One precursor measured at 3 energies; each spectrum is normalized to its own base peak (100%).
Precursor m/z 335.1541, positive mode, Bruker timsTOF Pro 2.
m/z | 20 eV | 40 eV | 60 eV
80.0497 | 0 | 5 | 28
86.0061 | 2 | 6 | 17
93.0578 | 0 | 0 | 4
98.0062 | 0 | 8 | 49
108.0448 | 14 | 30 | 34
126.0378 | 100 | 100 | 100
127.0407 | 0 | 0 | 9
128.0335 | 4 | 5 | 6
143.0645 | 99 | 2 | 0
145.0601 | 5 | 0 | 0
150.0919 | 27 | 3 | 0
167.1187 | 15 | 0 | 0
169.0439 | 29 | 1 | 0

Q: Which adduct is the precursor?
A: [M+H]+
Q: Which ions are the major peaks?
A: 169.0439 C7H9N2OS+; 167.1187 C9H15N2O+; 150.0919 C9H12NO+; 143.0645 C6H11N2S+; 126.0378 C6H8NS+; 108.0448 C6H6NO+; 98.0062 C4H4NS+; 86.0061 C3H4NS+
Q: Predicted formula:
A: C16H22N4O2S
Q: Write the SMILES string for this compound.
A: CCCOc1ncccc1CNC(=O)NC(CC)c1nccs1
